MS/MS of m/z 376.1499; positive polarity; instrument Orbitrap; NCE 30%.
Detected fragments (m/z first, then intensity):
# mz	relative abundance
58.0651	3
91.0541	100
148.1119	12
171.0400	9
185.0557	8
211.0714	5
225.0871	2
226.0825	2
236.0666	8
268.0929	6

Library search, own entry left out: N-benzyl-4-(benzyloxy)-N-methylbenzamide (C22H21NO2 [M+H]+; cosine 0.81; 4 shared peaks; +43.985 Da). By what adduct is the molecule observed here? [M+H]+. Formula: C18H21N3O6. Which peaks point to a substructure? 91.0541 = benzyl/tropylium. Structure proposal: n1(C)c(C(C)(C)NC(=O)OCc2ccccc2)nc(C(=O)OC)c(O)c1=O.
